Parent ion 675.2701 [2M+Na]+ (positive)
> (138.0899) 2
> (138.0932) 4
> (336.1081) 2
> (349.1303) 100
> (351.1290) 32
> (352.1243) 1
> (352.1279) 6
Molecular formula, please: C16H23ClN2O3
For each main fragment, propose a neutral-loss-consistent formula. 138.0932 C8H12NO+
Annotation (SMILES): COc1ccc(Cl)cc1CCNC(=O)N(C)CC1CCOC1
Annotated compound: 1-[2-(5-chloro-2-methoxyphenyl)ethyl]-3-methyl-3-[(oxolan-3-yl)methyl]urea
MS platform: Bruker timsTOF Pro 2
Which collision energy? 60 eV
CCS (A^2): 245.7
